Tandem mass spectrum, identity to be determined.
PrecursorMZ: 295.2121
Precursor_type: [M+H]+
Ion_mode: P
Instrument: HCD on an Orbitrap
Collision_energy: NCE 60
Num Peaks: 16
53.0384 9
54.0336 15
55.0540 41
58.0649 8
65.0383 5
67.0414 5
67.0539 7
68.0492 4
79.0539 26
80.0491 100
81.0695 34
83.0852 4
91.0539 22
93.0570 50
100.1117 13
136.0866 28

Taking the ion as [M+H]+, the neutral mass is 295.2121 - 1.0073 = 294.2048 Da.
5 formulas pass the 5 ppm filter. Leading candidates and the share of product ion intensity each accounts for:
C10H27ClN8 +0.3 ppm, 18%
C15H26N4O2 -2.6 ppm, 100%
C8H23FN10O +2.7 ppm, 51%
C8H26N10S -4.9 ppm, 38%
C15H26N4O2 explains the most fragment signal, so it is taken as the formula (-2.6 ppm, 5 rings plus double bonds).
Sub-formulas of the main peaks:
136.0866 C7H10N3+, loss of C8H17NO2
100.1117 C6H14N+, loss of C9H13N3O2
93.0570 C6H7N+, loss of C9H20N3O2
81.0695 C6H9+, loss of C9H18N4O2
80.0491 C5H6N+, loss of C10H21N3O2
79.0539 C6H7+, loss of C9H20N4O2
67.0539 C5H7+, loss of C10H20N4O2
55.0540 C4H7+, loss of C11H20N4O2
53.0384 C4H5+, loss of C11H22N4O2
Structural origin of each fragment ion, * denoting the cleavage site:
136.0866 *C1(Cc2cn[nH]n2)CCC1
100.1117 *NCC(*)(CC)CC
81.0695 *CC(*)(CC)CC
67.0539 *CC1(*)CCC1
Spectrum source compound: CCC(CC)(CNC(=O)C1(Cc2cn[nH]n2)CCC1)OC, C15H26N4O2.
